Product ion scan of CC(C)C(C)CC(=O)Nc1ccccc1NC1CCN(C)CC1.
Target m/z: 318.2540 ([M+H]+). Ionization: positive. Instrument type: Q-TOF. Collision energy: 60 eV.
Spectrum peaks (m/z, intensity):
[70.0664[139] C4H8N+|82.0670[40] C5H8N+|83.0732[87] C5H9N+|95.0863[37] C7H11+|96.0817[104] C6H10N+|98.0974[1000] C6H12N+|109.0765[23] C6H9N2+]
CCS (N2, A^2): 179.4
